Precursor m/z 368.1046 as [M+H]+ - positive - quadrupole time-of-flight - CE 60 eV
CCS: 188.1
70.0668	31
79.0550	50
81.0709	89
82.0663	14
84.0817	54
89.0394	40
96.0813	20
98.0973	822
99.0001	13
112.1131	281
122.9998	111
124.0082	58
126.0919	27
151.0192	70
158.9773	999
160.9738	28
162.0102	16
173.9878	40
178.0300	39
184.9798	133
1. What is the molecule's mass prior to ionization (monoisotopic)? 367.0967
2. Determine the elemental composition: C16H19Cl2N5O
3. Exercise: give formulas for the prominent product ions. 158.9773 C7H5Cl2+; 124.0082 C7H5Cl+; 122.9998 C7H4Cl+; 112.1131 C7H14N+; 98.0973 C6H12N+; 84.0817 C5H10N+; 81.0709 C6H9+; 79.0550 C6H7+
4. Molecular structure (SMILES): CC1CCCCN1C(=O)Cn1nnc(Cc2ccc(Cl)c(Cl)c2)n1
